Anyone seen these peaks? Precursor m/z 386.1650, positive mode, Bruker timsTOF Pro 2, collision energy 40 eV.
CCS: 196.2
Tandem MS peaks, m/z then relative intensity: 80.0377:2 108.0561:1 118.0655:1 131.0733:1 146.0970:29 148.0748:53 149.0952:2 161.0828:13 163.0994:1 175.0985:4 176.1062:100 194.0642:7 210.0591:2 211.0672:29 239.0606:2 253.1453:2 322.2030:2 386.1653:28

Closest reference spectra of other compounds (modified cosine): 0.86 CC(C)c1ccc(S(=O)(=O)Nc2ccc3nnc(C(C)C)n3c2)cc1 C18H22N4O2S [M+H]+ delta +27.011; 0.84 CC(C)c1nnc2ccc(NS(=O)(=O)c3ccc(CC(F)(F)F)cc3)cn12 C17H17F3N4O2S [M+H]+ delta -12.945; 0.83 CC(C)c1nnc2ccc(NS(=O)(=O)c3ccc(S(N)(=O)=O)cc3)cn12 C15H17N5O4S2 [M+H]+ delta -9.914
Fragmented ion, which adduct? [M+H]+
Q: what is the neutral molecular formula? C19H23N5O2S
Composition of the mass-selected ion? C19H24N5O2S+
Key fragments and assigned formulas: 194.0642 C10H12NOS+, 175.0985 C9H11N4+, 161.0828 C8H9N4+, 146.0970 C10H12N+
Double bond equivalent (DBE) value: 11
Inferred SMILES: CC(C)c1nnc2ccc(NS(=O)(=O)c3ccc4c(c3)N(C)CCC4)cn12
